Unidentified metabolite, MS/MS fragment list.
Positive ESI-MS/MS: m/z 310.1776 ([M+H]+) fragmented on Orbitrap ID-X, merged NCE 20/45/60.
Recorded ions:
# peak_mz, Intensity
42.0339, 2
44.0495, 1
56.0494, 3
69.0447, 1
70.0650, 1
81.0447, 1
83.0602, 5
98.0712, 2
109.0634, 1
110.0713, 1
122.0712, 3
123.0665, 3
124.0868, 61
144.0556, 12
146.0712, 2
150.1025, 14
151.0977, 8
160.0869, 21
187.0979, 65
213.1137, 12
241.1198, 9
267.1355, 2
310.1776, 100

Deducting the [M+H]+ adduct from the precursor gives 310.1776 - 1.0073 = 309.1703 Da.
Q: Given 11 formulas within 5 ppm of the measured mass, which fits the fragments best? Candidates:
C16H19N7 +0.4 ppm, 100%
C13H20FN7O -3.3 ppm, 90%
C15H23F4NO -4.1 ppm, 41%
C15H23N3O4 +4.7 ppm, 52%
Of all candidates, C16H19N7 explains the product ions best (+0.4 ppm, RDBE 11).
Fragment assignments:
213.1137 C12H13N4+, loss of C4H7N3
187.0979 C10H11N4+, loss of C6H9N3
151.0977 C7H11N4+, loss of C9H9N3
150.1025 C8H12N3+, loss of C8H8N4
144.0556 C8H6N3+, loss of C8H14N4
124.0868 C6H10N3+, loss of C10H10N4
122.0712 C6H8N3+, loss of C10H12N4
83.0602 C4H7N2+, loss of C12H13N5
56.0494 C3H6N+, loss of C13H14N6
Annotation: Cc1nc(N2CCN(c3nccn3C)CC2)c2ccncc2n1, C16H19N7
